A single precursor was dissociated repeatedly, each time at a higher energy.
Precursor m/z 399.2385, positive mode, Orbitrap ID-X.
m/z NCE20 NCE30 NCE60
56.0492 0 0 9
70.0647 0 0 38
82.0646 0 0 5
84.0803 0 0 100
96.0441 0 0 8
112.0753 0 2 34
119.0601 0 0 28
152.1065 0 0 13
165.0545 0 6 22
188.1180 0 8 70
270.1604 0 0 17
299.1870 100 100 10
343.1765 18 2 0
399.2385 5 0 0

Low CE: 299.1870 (C17H23N4O+) most intense. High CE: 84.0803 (C5H10N+) most intense.
Question: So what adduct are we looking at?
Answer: [M+H]+
Question: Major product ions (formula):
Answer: 343.1765 C18H23N4O3+; 299.1870 C17H23N4O+; 270.1604 C16H20N3O+; 188.1180 C11H14N3+; 165.0545 C9H9O3+; 152.1065 C9H14NO+; 119.0601 C7H7N2+; 112.0753 C6H10NO+
Question: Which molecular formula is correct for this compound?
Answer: C22H30N4O3
Question: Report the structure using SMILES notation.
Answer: C(C)(C)(C)OC(=O)N1CCCC(C(=O)N2CCC(n3cnc4ccccc43)C2)C1
